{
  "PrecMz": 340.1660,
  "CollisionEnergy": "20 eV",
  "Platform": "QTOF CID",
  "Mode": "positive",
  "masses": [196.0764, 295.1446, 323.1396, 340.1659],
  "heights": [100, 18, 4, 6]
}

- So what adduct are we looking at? [M+H]+
- Which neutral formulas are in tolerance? C19H21N3O3 (+1.3 ppm), C15H25F3NO2P (+3.6 ppm), C10H26N7O2PS (-5.6 ppm), C11H22FN5O6 (+9.8 ppm); 45 CHNOPSFCl formulas within 10 ppm
- What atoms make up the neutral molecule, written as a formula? C19H21N3O3
- Note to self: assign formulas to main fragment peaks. 323.1396 C19H19N2O3+; 295.1446 C18H19N2O2+; 196.0764 C13H10NO+
- Elucidated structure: COC1CC(C(N)=O)N(C(=O)c2cccc(-c3ccccn3)c2C)C1
